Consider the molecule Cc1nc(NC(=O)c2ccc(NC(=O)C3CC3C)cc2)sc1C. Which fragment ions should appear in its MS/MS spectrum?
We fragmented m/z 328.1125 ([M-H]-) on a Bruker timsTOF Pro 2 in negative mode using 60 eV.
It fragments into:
m/z: 160.052 abundance: 1000
m/z: 117.046 abundance: 753
m/z: 159.044 abundance: 575
m/z: 92.051 abundance: 549
m/z: 242.091 abundance: 114
m/z: 199.086 abundance: 90
m/z: 174.093 abundance: 79
m/z: 112.010 abundance: 71
m/z: 186.028 abundance: 41
m/z: 126.025 abundance: 39
m/z: 115.030 abundance: 27
m/z: 116.038 abundance: 26
